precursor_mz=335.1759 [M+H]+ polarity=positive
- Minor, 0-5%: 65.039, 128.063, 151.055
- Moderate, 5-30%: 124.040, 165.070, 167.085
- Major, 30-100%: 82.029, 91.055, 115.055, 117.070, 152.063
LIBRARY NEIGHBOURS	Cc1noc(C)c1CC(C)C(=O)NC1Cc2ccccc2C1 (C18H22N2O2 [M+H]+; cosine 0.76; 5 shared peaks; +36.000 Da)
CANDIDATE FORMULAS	C21H22N2O2 (+1.5 ppm), C10H25ClF2N6O2 (-2.8 ppm), C19H27O3P (-3.5 ppm), C16H22F4N2O (+5.4 ppm), C13H27ClN6S (-6.0 ppm); 39 CHNOPSFCl formulas within 10 ppm
FORMULA	C21H22N2O2
DIAGNOSTIC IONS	91.055 = benzyl/tropylium
RDBE	12
SMILES	Cc1noc(C)c1C(=O)NCCC(c1ccccc1)c1ccccc1
INSTRUMENT	Bruker timsTOF Pro 2
COLLISION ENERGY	60 eV
CCS	181.4
